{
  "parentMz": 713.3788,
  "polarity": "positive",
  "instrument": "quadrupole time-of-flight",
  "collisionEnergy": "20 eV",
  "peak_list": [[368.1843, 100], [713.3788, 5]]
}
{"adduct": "[2M+Na]+", "formula": "C20H27NO4", "fragments": "368.1843 C20H27NNaO4+"}
